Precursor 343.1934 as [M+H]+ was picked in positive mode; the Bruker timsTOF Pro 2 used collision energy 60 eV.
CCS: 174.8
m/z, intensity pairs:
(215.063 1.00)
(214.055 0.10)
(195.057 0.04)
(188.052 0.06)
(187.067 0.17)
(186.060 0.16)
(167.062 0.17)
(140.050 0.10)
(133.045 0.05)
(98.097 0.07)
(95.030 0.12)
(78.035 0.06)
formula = C19H23FN4O
smiles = c1cc(F)cc(Nc2ncccc2C(=O)N2CCCC(CNC)C2)c1
